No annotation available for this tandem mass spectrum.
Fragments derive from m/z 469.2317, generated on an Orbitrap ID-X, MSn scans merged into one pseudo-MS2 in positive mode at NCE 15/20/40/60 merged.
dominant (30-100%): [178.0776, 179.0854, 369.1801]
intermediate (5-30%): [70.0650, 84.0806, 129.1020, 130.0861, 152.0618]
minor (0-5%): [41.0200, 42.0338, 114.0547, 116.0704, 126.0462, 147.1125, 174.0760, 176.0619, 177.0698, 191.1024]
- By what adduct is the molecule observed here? [M+H]+
- What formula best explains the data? C26H32N2O6
- What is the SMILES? C(=O)(OCC1c2ccccc2-c2ccccc21)N(C)C(CCCNC(=O)OC(C)(C)C)C(=O)O
- Give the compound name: Fmoc-N-Me-Orn(Boc)-OH
